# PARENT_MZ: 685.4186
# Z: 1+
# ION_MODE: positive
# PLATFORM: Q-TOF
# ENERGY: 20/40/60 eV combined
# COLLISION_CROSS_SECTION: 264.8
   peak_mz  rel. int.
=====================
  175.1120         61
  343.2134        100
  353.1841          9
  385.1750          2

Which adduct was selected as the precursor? [2M+H]+
Predicted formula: C19H26N4O2
Label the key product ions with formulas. 343.2134 C19H27N4O2+; 175.1120 C12H15O+
double_bond_equivalents: 9
Notes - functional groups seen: amide, benzene ring, piperidine
Annotation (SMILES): CCC(C)(C)c1ccc(C(=O)N2CCC(c3nc(=O)[nH][nH]3)CC2)cc1
